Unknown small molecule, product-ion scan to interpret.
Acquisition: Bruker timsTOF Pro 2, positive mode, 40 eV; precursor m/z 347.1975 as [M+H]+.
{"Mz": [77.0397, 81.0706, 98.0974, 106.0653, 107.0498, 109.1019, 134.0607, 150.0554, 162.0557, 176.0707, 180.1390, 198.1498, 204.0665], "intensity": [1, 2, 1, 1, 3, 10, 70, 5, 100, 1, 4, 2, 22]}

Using [M+H]+, the arithmetic 347.1975 - 1.0073 gives 346.1902 Da for M.
Mass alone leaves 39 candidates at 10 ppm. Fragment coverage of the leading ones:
C12H26N8O2S +0.8 ppm, 55%
C19H26N2O4 +2.8 ppm, 100%
C17H28F2N2OS +3.4 ppm, 52%
C10H25F3N8S +7.9 ppm, 54%
C16H28ClFN4O -9.7 ppm, 57%
Preferred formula C19H26N2O4 -- +2.8 ppm, RDBE 8, strongest fragment support.
Peak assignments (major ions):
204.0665 C11H10NO3+, loss of C8H17NO
180.1390 C11H18NO+, loss of C8H9NO3
162.0557 C9H8NO2+, loss of C10H19NO2
150.0554 C8H8NO2+, loss of C11H19NO2
134.0607 C8H8NO+, loss of C11H19NO3
109.1019 C8H13+, loss of C11H14N2O4
107.0498 C7H7O+, loss of C12H20N2O3
Match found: C19H26N2O4 / CC(C)C1CC(NC(=O)CCN2C(=O)COc3ccccc32)CCO1
